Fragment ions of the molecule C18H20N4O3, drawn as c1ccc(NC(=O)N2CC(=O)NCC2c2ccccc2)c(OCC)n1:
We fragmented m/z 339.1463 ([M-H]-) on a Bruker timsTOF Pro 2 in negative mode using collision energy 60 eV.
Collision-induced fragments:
│ mass/charge │ Intensity │
│ 70.031 │ 12 │
│ 91.054 │ 11 │
│ 108.033 │ 7 │
│ 109.052 │ 9 │
│ 130.066 │ 100 │
│ 132.081 │ 18 │
│ 146.062 │ 8 │
CCS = 184.3
